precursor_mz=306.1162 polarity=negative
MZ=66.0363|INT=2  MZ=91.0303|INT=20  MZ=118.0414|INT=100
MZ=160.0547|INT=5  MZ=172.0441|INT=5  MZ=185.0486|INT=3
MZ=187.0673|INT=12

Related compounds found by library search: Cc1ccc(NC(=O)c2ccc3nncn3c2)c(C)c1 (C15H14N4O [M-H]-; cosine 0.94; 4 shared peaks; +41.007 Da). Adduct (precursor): [M-H]-. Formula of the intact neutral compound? C17H14FN5. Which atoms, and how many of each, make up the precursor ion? C17H13FN5-. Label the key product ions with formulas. 187.0673 C11H8FN2-, 172.0441 C10H5FN2-, 160.0547 C10H7FN-, 118.0414 C6H4N3-. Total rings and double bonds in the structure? 13. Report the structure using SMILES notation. CC(Nc1ccnc2cc(F)ccc12)c1nnc2ccccn12. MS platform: Bruker timsTOF Pro 2. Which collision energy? 40 eV. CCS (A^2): 170.4.
